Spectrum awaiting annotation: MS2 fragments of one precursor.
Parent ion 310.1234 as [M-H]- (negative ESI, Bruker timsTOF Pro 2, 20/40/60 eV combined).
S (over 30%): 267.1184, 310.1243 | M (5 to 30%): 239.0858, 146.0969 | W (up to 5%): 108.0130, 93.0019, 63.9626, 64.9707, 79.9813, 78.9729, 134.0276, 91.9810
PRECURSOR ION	C14H20N3O3S-
FRAGMENTS	267.1184 C13H19N2O2S-, 239.0858 C11H15N2O2S-, 146.0969 C10H12N-, 108.0130 C2H6NO2S-, 93.0019 C2H5O2S-
FORMULA	C14H21N3O3S
RDBE	6
SMILES	O=C(N)C1c2ccccc2CCN1CCNS(=O)(=O)CC
NAME	2-(2-ethanesulfonamidoethyl)-1,2,3,4-tetrahydroisoquinoline-1-carboxamide
